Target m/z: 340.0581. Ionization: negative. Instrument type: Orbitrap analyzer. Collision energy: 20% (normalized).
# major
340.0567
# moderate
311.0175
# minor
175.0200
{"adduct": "[M-H]-", "precursor_ion": "C17H14N3OS2-", "formula": "C17H15N3OS2", "groups": "amide, thioether, benzene ring, pyridine, thiazole", "smiles": "CCSc1ccc(C(=O)Nc2nc(-c3cccnc3)cs2)cc1"}
